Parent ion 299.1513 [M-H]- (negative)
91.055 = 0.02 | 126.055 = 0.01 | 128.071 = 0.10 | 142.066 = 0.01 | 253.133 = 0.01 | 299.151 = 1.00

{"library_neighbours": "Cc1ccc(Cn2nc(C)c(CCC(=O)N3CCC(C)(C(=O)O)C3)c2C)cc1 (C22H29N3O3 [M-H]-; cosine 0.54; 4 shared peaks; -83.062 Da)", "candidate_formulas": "C16H20N4O2 (-0.2 ppm), C16H28OS2 (+1.4 ppm), C11H21ClN8 (+2.7 ppm), C15H24O6 (+4.3 ppm); 14 CHNOPSFCl formulas within 5 ppm", "formula": "C16H20N4O2", "precursor_ion": "C16H19N4O2-", "smiles": "O=C(O)C1CCCCN1Cc1cn(Cc2ccccc2)nn1", "instrument": "Orbitrap ID-X", "collision_energy": "NCE 20"}
